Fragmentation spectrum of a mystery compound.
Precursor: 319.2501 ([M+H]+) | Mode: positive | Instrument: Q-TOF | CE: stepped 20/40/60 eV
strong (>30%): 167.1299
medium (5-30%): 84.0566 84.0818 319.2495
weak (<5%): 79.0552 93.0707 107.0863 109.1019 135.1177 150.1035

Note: [M+H]+ assumed; M = 319.2501 - 1.0073 = 318.2428 Da.
8 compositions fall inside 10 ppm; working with C18H30N4O (+2.7 ppm; RDBE 6).
Fragment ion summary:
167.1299 C8H15N4+, loss of C10H16O
150.1035 C8H12N3+, loss of C10H19NO
135.1177 C10H15+, loss of C8H16N4O
84.0818 C5H10N+, loss of C13H21N3O; tetrahydropyridinium (piperidine type)
84.0566 C3H6N3+, loss of C15H25NO
Result: 3-cyclohexyl-1-[2-(5-methyl-1H-1,2,4-triazol-3-yl)piperidin-1-yl]butan-1-one | C18H30N4O | Cc1nc(C2CCCCN2C(=O)CC(C)C2CCCCC2)n[nH]1
